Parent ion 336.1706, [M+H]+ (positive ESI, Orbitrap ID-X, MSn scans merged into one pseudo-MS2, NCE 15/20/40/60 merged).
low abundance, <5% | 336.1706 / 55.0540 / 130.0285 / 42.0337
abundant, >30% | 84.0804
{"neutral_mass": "335.1634", "formula": "C20H21N3O2", "precursor_ion": "C20H22N3O2+", "fragments": "84.0804 C5H10N+", "smiles": "c1ccc(COc2ccc(-c3noc(CN4CCCC4)n3)cc2)cc1"}
